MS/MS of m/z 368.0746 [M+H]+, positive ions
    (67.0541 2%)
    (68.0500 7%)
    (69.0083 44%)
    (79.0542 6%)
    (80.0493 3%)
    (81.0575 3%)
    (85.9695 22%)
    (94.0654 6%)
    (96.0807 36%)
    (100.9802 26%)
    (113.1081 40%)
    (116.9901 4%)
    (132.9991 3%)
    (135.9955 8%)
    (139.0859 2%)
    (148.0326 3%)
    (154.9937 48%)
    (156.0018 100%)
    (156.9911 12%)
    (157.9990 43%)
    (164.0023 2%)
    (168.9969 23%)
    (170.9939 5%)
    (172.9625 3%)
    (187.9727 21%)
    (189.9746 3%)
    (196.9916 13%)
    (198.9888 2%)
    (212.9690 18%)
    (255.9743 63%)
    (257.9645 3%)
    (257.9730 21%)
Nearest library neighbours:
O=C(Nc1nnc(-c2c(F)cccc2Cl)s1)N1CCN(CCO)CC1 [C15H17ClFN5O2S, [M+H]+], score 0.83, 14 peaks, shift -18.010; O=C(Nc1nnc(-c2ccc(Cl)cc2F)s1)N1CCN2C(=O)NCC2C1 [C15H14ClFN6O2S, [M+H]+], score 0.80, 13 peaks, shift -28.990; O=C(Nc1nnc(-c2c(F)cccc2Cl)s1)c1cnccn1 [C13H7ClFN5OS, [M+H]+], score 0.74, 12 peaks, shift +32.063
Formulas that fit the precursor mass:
C9H15Cl2N9O3 (-0.5 ppm), C15H15ClFN5OS (+0.9 ppm), C10H15FN5O7P (-5.4 ppm); 132 CHNOPSFCl formulas within 10 ppm
Best-fit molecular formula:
C15H15ClFN5OS
Deduce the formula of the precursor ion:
C15H16ClFN5OS+
Identify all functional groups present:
secondary amine, urea, benzene ring, piperidine, piperazine, aryl fluoride, aryl chloride
Structure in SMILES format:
O=C(Nc1nnc(-c2c(F)cccc2Cl)s1)N1CC2CCC1CN2
Which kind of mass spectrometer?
Bruker timsTOF Pro 2
Which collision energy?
60 eV
Collision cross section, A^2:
184.3
